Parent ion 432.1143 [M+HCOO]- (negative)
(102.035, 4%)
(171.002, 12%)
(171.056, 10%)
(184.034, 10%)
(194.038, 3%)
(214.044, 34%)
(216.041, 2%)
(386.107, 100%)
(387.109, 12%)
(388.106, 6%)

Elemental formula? C20H19ClFN3O2
Assign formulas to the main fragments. 386.107 C20H18ClFN3O2-; 214.044 C10H10ClFNO-; 184.034 C9H8ClFN-; 171.056 C10H7N2O-; 171.002 C8H5ClFO-; 102.035 C7H4N-
Calc. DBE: 12
Please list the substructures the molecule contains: nitrile, urea, benzene ring, morpholine, aryl fluoride, aryl chloride
Structural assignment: CC(NC(=O)N1CCOC(c2ccc(F)c(Cl)c2)C1)c1cccc(C#N)c1
Which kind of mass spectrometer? Bruker timsTOF Pro 2
CE: stepped 20/40/60 eV
CCS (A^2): 285.0
